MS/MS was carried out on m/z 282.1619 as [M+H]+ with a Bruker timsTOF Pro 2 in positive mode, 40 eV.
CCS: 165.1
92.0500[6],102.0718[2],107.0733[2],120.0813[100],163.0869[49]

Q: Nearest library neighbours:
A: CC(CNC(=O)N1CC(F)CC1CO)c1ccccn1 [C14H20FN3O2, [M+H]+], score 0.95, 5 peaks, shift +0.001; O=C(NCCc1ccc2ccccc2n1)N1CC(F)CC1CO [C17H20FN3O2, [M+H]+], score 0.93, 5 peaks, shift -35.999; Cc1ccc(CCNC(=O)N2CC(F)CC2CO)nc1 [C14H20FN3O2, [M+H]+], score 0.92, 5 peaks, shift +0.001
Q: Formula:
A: C14H20FN3O2
Q: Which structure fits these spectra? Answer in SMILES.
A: C1(F)CC(CO)N(C(=O)NCCc2ncccc2C)C1
